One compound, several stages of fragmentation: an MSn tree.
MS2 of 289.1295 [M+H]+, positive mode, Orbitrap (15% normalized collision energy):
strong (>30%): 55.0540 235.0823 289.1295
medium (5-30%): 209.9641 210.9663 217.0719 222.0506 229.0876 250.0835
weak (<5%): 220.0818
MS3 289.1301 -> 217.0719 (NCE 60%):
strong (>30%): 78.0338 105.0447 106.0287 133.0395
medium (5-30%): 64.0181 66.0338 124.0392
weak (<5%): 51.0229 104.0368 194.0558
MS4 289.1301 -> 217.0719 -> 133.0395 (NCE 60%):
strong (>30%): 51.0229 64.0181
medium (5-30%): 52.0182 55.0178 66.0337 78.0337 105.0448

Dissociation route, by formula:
C14H17N4O3+ -(C4H8O)-> C10H9N4O2+
{"formula": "C14H16N4O3", "smiles": "CN(CC1CC1)C(=O)c1ccc2c(=O)[nH]c(=O)n(C)c2n1"}
